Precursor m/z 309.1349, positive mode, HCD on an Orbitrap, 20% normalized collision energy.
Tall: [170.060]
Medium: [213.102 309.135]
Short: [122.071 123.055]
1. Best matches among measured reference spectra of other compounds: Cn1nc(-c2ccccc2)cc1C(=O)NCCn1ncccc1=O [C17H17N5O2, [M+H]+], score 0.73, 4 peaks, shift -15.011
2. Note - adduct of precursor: [M+H]+
3. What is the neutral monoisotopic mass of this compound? 308.1273
4. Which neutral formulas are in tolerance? C17H16N4O2 (+1.0 ppm), C9H20N6O4S (+3.1 ppm), C16H21ClN2O2 (-5.0 ppm); 18 CHNOPSFCl formulas within 5 ppm
5. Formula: C17H16N4O2
6. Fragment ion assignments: 213.102 C13H13N2O+; 170.060 C11H8NO+; 123.055 C6H7N2O+
7. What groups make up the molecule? amide, benzene ring
8. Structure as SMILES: O=C(NCCn1ncccc1=O)c1ccc(-n2cccc2)cc1
